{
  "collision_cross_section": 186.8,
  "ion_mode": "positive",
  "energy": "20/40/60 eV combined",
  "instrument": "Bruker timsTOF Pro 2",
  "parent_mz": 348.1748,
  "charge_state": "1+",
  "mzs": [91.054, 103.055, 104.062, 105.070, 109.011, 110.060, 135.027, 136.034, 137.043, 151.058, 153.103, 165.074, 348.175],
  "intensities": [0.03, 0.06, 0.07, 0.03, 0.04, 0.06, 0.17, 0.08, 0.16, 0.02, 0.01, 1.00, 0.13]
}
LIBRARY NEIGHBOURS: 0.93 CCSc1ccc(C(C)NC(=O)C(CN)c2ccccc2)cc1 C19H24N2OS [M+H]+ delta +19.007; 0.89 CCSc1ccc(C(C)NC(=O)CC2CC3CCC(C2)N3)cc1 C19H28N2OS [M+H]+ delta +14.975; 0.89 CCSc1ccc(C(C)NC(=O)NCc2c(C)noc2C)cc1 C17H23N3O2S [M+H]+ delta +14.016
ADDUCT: [M+H]+
NEUTRAL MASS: 347.1667
FORMULA: C18H25N3O2S
FRAGMENTS: 165.074 C10H13S+; 137.043 C8H9S+; 135.027 C8H7S+
GROUPS: urea; thioether; benzene ring
SMILES: c1(C)onc(C)c1CN(C)C(=O)NC(C)c1ccc(SCC)cc1
